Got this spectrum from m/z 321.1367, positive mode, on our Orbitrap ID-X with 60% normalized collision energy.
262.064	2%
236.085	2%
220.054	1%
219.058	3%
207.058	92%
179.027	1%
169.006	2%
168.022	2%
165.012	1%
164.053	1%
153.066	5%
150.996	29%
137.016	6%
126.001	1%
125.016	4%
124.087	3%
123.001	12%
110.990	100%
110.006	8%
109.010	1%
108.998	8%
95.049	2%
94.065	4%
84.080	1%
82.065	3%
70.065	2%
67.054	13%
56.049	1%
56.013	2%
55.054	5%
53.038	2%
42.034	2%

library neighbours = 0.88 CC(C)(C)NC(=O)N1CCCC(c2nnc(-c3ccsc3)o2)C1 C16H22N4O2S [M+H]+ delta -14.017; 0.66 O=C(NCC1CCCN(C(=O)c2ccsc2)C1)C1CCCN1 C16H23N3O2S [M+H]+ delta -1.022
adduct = [M+H]+
formula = C15H20N4O2S
precursor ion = C15H21N4O2S+
smiles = CC(C)NC(=O)N1CCCC(c2nnc(-c3cccs3)o2)C1
